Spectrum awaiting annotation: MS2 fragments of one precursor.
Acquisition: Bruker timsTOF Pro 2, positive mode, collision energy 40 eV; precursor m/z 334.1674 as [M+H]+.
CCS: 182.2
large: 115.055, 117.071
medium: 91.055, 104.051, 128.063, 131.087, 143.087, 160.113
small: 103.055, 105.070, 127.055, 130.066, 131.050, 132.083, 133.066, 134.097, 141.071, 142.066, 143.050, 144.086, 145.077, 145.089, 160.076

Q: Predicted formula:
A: C19H19N5O
Q: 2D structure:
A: CC(C(=O)NCC1Cc2ccccc21)n1nnc(-c2ccccc2)n1
